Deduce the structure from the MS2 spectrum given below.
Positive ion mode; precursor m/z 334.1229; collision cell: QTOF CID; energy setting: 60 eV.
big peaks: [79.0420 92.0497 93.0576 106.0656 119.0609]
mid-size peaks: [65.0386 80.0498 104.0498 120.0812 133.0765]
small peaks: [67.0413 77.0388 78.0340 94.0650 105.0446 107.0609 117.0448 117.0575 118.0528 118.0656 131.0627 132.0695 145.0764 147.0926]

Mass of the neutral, [M+H]+ basis: 334.1229 - 1.0073 = 333.1156 Da
There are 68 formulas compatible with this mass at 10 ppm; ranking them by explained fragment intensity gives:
C16H17ClFN5 -0.1 ppm, 100%
C9H19N9OS2 +0.7 ppm, 100%
C11H14F3N7O2 -1.5 ppm, 100%
C16H19N3O3S +2.7 ppm, 100%
C17H12FN7 +5.4 ppm, 100%
Both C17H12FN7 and C16H19N3O3S rationalize the MS/MS pattern to the same extent, and the correct formula is C16H19N3O3S (+2.7 ppm, RDBE 9).
Sub-formulas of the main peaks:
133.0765 C8H9N2+, loss of C8H11NO3S
119.0609 C7H7N2+, loss of C9H13NO3S
106.0656 C7H8N+, loss of C9H12N2O3S
93.0576 C6H7N+, loss of C10H13N2O3S
92.0497 C6H6N+, loss of C10H14N2O3S
80.0498 C5H6N+, loss of C11H14N2O3S
79.0420 C5H5N+, loss of C11H15N2O3S
Observed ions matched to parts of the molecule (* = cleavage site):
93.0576 *Cc1ccncc1
92.0497 *Cc1ccncc1
80.0498 *c1ccncc1
79.0420 *c1ccncc1
It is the C16H19N3O3S compound drawn as CCOc1ccc(S(=O)(=O)N(Cc2ccncc2)C2CC2)cn1.
